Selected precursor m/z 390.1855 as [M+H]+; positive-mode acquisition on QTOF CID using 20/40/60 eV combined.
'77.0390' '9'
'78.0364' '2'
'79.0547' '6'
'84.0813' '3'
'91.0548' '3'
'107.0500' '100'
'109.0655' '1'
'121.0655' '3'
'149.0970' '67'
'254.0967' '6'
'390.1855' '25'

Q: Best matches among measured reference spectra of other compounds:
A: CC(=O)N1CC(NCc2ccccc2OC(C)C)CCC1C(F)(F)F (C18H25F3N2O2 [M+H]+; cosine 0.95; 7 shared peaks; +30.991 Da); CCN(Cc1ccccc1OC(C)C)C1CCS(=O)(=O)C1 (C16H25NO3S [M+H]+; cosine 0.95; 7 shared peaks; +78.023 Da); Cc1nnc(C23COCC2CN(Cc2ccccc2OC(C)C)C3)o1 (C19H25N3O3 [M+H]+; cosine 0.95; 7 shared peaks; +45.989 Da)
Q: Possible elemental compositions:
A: C20H27N3O3S (+2.3 ppm), C18H29FNO5P (+3.8 ppm), C17H25F2N3O5 (+5.1 ppm); 88 CHNOPSFCl formulas within 10 ppm
Q: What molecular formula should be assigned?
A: C20H27N3O3S
Q: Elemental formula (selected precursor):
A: C20H28N3O3S+
Q: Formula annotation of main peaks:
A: 149.0970 C10H13O+; 107.0500 C7H7O+; 77.0390 C6H5+
Q: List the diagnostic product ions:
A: 91.0548 = benzyl/tropylium; 84.0813 = tetrahydropyridinium (piperidine type); 77.0390 = phenyl
Q: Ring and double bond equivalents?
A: 9
Q: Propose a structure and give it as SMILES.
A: CC(C)Oc1ccccc1CNc1ncccc1S(=O)(=O)N1CCCCC1
